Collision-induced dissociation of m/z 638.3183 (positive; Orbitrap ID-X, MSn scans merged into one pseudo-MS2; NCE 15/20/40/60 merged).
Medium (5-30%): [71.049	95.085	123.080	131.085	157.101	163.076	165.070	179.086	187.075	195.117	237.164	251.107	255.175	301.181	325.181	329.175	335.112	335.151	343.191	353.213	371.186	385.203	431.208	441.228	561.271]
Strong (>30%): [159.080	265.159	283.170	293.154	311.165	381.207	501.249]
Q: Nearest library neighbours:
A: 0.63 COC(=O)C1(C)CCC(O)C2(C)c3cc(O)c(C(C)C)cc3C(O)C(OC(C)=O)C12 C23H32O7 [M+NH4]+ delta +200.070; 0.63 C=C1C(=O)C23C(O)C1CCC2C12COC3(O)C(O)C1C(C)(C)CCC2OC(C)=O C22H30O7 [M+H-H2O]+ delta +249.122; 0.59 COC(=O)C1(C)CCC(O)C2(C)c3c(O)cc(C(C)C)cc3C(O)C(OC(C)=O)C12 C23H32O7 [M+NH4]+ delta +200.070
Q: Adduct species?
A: [M+NH4]+
Q: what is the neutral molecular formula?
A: C32H44O12
Q: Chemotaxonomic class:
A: Diterpenoids
Q: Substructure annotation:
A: ester, ketone
Q: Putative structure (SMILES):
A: C1(=O)C(OC(=O)C(C)C)C(OC(C)=O)C(=C)C(OC(C)=O)C2C(OC(C)=O)C(C)CC2(OC(C)=O)C(=O)C(C)C=CC1(C)C
